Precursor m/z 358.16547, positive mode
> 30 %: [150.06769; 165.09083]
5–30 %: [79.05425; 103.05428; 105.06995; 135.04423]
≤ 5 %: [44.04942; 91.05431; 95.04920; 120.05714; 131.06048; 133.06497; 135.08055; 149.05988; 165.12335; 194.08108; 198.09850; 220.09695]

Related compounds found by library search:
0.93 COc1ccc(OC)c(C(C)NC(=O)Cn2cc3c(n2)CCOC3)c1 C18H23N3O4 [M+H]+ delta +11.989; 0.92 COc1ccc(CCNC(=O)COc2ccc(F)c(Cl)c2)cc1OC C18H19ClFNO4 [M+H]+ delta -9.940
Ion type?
[M+H]+
What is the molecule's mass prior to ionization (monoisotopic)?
357.1576
Anyone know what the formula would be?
C20H23NO5
Which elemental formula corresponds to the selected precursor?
C20H24NO5+
Annotate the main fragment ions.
165.09083 C10H13O2+, 150.06769 C9H10O2+, 135.04423 C8H7O2+, 105.06995 C8H9+, 79.05425 C6H7+
Compound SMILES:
COc1ccc(OC)c(C(C)NC(=O)CCc2ccc(C(=O)O)cc2)c1
Identified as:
4-(2-{[1-(2,5-dimethoxyphenyl)ethyl]carbamoyl}ethyl)benzoic acid
Which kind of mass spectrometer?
Orbitrap ID-X
Collision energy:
stepped or merged NCE 15/20/60
